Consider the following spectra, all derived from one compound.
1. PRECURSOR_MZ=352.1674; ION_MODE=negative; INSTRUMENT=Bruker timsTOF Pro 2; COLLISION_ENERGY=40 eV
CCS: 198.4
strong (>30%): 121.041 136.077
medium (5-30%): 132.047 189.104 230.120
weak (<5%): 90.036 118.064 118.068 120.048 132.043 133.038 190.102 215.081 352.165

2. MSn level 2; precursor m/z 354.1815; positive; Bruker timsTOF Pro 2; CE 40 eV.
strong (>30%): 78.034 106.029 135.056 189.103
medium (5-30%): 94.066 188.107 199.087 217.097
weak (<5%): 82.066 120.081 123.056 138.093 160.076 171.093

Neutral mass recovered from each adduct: 353.1747 from 352.1674 as [M-H]-; 353.1742 from 354.1815 as [M+H]+.
Which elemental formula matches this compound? C20H23N3O3
Write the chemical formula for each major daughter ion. from the [M-H]- precursor, 230.120 C14H16NO2-; 189.104 C11H13N2O-; 136.077 C8H10NO-; 132.047 C8H6NO-; 121.041 C6H5N2O-
Structure, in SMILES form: O=C(Nc1ccc(CCO)cc1)C1CCN(C(=O)c2ccccn2)CC1
